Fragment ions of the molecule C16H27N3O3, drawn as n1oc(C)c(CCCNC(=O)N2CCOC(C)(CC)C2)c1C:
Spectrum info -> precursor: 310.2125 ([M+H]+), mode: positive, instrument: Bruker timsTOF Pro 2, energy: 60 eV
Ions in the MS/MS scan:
**DOMINANT (over 30%)** 130.123 / 70.066 / 84.081 / 86.097 / 85.089
**INTERMEDIATE (5 to 30%)** 74.061 / 112.113 / 69.071
CCS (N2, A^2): 172.2
